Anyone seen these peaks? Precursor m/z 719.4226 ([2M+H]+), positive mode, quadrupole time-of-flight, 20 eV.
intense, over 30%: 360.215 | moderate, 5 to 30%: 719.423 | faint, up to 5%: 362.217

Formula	C17H25N7O2
